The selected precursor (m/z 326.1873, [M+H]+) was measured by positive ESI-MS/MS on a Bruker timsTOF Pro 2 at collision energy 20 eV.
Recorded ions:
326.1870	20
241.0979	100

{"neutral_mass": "325.1790", "candidate_formulas": "C16H24FN3O3 (-0.4 ppm), C19H23N3O2 (+3.1 ppm), C16H27N3O2S (-7.3 ppm); 27 CHNOPSFCl formulas within 10 ppm", "formula": "C19H23N3O2", "smiles": "O=C(CCc1nc2ccccc2c(=O)n1C1CC1)NCC1CCC1", "name": "N-(cyclobutylmethyl)-3-(3-cyclopropyl-4-oxo-3,4-dihydroquinazolin-2-yl)propanamide"}
